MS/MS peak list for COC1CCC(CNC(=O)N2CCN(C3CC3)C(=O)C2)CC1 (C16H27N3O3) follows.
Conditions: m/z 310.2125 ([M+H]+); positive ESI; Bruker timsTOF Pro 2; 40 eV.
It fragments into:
Dominant, 30-100%:
139.0874 [C7H11N2O+],113.1080 [C6H13N2+]
Intermediate, 5-30%:
84.0818 [C5H10N+],95.0864 [C7H11+],96.0816 [C6H10N+],84.0693 [C4H8N2+],70.0664 [C4H8N+],82.0662 [C5H8N+]
